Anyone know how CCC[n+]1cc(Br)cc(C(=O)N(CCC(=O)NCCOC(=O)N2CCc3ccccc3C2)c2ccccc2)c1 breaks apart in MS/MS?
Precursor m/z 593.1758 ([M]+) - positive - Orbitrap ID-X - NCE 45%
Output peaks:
98.0600 = 1000 C5H8NO+, 228.0023 = 561 C9H11BrNO+, 160.0759 = 312 C10H10NO+, 183.9396 = 223 C6H3BrNO+, 276.9977 = 69 C12H10BrN2O+, 288.9979 = 63 C13H10BrN2O+, 319.0446 = 55 C15H16BrN2O+, 55.0179 = 52 C3H3O+
